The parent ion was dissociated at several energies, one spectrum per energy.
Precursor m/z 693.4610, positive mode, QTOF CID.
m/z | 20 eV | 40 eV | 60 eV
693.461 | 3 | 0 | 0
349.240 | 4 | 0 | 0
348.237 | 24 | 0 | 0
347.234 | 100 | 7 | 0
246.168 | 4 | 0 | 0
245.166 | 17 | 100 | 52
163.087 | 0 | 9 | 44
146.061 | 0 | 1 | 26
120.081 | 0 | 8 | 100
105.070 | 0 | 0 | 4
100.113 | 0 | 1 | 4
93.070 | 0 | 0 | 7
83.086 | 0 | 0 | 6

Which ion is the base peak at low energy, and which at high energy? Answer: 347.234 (C20H31N2O3+) and 120.081 (C8H10N+), respectively.
1. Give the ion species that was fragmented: [2M+H]+
2. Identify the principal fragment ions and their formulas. 347.234 C20H31N2O3+; 245.166 C15H21N2O+; 163.087 C9H11N2O+; 146.061 C9H8NO+; 120.081 C8H10N+
3. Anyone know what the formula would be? C20H30N2O3
4. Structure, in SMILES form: CC(NC(=O)NCc1ccc(COC2CCOCC2)cc1)C1CCC1
